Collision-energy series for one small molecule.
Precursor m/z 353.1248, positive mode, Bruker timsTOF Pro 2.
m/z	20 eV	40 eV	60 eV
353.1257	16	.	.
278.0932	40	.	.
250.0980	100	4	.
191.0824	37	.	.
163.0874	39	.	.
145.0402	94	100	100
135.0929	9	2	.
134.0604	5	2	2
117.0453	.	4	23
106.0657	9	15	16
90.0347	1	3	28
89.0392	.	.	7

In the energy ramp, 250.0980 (C15H12N3O+) starts as the base peak and 145.0402 (C8H5N2O+) ends as it.
1. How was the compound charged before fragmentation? [M+H]+
2. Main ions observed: 278.0932 C16H12N3O2+, 250.0980 C15H12N3O+, 191.0824 C10H11N2O2+, 163.0874 C9H11N2O+, 145.0402 C8H5N2O+, 117.0453 C7H5N2+, 106.0657 C7H8N+, 90.0347 C6H4N+
3. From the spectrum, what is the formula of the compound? C18H16N4O4
4. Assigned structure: O=C(O)CNC(=O)Cc1ccc(NC(=O)c2n[nH]c3ccccc23)cc1
